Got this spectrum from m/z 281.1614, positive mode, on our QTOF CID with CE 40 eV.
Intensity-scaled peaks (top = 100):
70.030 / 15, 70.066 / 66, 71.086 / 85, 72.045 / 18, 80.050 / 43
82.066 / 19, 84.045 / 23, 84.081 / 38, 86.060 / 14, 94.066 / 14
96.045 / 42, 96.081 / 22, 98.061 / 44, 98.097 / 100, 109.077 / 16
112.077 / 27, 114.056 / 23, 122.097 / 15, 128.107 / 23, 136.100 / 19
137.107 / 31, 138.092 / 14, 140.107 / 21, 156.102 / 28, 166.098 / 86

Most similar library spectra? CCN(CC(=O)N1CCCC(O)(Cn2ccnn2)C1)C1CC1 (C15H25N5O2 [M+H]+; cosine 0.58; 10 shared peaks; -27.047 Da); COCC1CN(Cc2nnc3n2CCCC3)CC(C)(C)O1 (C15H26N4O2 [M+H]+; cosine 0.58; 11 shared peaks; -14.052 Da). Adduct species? [M+H]+. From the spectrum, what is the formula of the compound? C13H20N4O3. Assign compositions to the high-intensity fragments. 166.098 C8H12N3O+; 71.086 C5H11+; 70.066 C4H8N+. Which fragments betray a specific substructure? 70.066 = pyrrolinium (proline/pyrrolidine immonium). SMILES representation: CC(C)CCn1cc(C(=O)N2CCCC2C(=O)O)nn1. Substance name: 1-[1-(3-methylbutyl)-1H-1,2,3-triazole-4-carbonyl]pyrrolidine-2-carboxylic acid.
